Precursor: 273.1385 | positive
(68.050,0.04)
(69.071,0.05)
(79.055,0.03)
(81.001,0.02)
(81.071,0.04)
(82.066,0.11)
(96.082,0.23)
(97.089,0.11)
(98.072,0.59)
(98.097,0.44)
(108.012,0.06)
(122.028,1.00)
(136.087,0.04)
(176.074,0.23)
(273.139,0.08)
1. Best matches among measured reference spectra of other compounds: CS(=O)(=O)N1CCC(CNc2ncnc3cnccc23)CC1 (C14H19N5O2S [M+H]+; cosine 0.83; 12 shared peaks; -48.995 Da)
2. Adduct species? [M+H]+
3. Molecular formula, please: C11H20N4O2S
4. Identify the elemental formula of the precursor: C11H21N4O2S+
5. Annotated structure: Cc1nc(C)n(CC2CCCN(S(C)(=O)=O)C2)n1
6. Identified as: 3-[(3,5-dimethyl-1H-1,2,4-triazol-1-yl)methyl]-1-methanesulfonylpiperidine
7. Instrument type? Bruker timsTOF Pro 2
8. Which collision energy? 40 eV
9. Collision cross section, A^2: 156.2
